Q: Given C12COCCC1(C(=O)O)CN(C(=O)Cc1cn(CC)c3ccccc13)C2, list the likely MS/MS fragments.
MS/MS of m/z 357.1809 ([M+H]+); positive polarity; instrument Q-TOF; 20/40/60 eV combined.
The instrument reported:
mz,intensity,formula
126.0930,50,C7H12NO+
130.0655,232,C9H8N+
143.0731,62,C10H9N+
158.0971,999,C11H12N+
172.0974,111,C8H14NO3+
357.1820,544,C20H25N2O4+
CCS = 188.3
